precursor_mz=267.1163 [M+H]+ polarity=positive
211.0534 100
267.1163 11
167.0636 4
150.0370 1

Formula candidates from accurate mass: C13H18N2O2S (+0.5 ppm), C21H14 (-2.0 ppm), C11H20FO4P (+2.6 ppm), C10H19FN2O3S (-3.8 ppm), C8H13F3N6O (-4.8 ppm); 10 CHNOPSFCl formulas within 5 ppm. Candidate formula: C13H18N2O2S. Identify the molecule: TERT-BUTYL 3-(PYRIDIN-2-YLTHIO)AZETIDINE-1-CARBOXYLATE. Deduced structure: CC(C)(C)OC(=O)N1CC(Sc2ccccn2)C1. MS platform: Orbitrap ID-X. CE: 20% (normalized).
